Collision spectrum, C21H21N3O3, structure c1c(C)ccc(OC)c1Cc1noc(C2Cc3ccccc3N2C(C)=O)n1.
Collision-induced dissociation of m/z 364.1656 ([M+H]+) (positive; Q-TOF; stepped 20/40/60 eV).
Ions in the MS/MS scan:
strong (>30%): 118.066 135.081 105.070
medium (5-30%): 177.103 160.076 364.166 91.055 79.055 103.055 77.039 162.080
weak (<5%): 188.071 107.086 205.098 322.155 146.084
CCS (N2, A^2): 184.7
